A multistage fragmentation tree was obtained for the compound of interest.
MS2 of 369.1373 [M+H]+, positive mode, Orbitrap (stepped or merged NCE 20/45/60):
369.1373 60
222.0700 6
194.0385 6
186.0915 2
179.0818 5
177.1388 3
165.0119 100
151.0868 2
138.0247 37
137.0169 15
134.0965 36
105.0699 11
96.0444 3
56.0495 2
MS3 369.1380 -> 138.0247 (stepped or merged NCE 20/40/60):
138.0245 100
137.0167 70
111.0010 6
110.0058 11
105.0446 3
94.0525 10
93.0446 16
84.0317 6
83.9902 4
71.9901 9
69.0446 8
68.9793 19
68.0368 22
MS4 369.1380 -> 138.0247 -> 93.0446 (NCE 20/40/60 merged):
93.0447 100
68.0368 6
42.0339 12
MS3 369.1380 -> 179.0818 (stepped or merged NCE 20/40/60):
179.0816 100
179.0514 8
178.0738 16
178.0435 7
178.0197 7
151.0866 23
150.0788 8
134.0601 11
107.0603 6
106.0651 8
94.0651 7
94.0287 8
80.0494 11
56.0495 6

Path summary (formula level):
C19H21N4O2S+ -(C13H15N2O2)-> C6H6N2S+ -(CHS)-> C5H5N2+
Formula:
C19H20N4O2S
Give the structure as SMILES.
O=C1NCCCN(C(=O)Cc2csc3nccn23)C1Cc1ccccc1
